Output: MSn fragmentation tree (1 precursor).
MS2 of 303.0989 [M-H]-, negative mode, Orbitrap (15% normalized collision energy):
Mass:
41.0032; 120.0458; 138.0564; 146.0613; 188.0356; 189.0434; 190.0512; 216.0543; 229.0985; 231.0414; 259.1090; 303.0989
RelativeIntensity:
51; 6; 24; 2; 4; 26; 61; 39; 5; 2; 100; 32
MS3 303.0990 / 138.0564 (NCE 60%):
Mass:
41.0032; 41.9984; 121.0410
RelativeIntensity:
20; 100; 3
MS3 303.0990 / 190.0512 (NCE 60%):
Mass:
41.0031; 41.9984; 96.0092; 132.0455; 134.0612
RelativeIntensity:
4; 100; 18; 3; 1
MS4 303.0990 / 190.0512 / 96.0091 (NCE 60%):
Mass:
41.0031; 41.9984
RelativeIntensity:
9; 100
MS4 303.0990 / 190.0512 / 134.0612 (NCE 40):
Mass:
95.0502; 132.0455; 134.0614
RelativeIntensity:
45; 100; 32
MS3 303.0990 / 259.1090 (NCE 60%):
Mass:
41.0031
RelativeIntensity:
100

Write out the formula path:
C15H15N2O5-, minus C8H7NO3 gives C7H8NO2-
C15H15N2O5-, minus C5H7NO2 gives C10H8NO3-, minus C6H6O gives C4H2NO2-
C15H15N2O5-, minus C5H7NO2 gives C10H8NO3-, minus C2O2 gives C8H8NO-
C15H15N2O5-, minus CO2 gives C14H15N2O3-
formula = C15H16N2O5
smiles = CC(C)c1cc(C(=O)N2CCc3occc3C2C(=O)O)on1
